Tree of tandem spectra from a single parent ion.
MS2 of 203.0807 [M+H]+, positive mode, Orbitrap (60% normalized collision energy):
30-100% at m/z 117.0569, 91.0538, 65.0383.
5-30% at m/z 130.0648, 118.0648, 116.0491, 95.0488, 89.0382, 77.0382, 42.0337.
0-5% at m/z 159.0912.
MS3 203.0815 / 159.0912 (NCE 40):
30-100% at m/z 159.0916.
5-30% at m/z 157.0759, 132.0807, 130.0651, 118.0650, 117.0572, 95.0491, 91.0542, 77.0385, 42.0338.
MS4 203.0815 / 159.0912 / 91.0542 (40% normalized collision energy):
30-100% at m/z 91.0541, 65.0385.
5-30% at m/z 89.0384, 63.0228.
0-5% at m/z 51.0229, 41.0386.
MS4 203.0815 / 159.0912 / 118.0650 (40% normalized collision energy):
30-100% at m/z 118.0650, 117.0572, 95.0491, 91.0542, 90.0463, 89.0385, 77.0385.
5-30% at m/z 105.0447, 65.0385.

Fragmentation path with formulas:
C11H11N2O2+, minus CO2 gives C10H11N2+, minus C2H3N gives C8H8N+
Formula: C11H10N2O2
2D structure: Cc1ccnn1-c1ccc(C(=O)O)cc1
Library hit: 4-(5-methyl-1H-pyrazol-1-yl)benzoic acid
